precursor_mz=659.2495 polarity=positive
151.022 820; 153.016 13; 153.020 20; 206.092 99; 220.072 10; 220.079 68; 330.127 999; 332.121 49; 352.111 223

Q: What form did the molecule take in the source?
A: [2M+H]+
Q: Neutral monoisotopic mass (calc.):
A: 329.1198
Q: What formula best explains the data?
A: C17H19N3O2S
Q: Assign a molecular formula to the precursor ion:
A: C34H39N6O4S2+
Q: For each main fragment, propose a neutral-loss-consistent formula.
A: 330.127 C17H20N3O2S+, 220.079 C12H14NOS+, 206.092 C10H12N3O2+, 151.022 C8H7OS+
Q: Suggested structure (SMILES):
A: C1CC1c1nc(C2CCCN2C(=O)c2cc3c(s2)CCC3)no1
Q: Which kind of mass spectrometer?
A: Bruker timsTOF Pro 2
Q: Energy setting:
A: stepped 20/40/60 eV
Q: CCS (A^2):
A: 250.7
